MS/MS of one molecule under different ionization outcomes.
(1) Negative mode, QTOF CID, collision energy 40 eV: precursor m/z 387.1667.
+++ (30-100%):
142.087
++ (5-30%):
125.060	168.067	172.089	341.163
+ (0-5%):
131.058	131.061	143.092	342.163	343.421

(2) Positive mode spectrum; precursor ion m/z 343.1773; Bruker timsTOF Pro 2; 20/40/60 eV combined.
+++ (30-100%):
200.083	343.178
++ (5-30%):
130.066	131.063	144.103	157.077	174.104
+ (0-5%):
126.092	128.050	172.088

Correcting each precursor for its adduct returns 342.1685 from 387.1667 as [M+HCOO]-; 342.1700 from 343.1773 as [M+H]+.
Question: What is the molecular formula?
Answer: C18H22N4O3
Question: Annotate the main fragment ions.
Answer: from the [M+HCOO]- precursor, 341.163 C18H21N4O3-; 172.089 C10H10N3-; 168.067 C8H10NO3-; 142.087 C7H12NO2-; 125.060 C7H9O2-
Question: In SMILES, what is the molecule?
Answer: Cc1nn(-c2ccccc2)cc1NC(=O)NC1CCC(C(=O)O)CC1
Question: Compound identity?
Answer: 4-{[(3-methyl-1-phenyl-1H-pyrazol-4-yl)carbamoyl]amino}cyclohexane-1-carboxylic acid
